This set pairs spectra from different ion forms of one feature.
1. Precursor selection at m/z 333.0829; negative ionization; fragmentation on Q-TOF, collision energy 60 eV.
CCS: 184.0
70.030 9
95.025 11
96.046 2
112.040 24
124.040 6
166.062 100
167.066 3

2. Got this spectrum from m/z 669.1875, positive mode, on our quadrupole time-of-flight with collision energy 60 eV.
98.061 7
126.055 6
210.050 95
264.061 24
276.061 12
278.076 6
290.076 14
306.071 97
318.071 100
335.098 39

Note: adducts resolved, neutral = 334.0902 from 333.0829 as [M-H]-, 334.0901 from 669.1875 as [2M+H]+.
Question: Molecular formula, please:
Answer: C15H15FN4O2S
Question: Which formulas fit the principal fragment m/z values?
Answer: from the [M-H]- precursor, 124.040 C6H6NO2-; 112.040 C5H6NO2-; 95.025 C4H3N2O-; 70.030 C3H4NO-
Question: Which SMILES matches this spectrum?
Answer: O=C1CCC(C(=O)Nc2nnc(Cc3ccc(F)cc3)s2)CN1
Question: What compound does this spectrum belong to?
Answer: N-{5-[(4-fluorophenyl)methyl]-1,3,4-thiadiazol-2-yl}-6-oxopiperidine-3-carboxamide
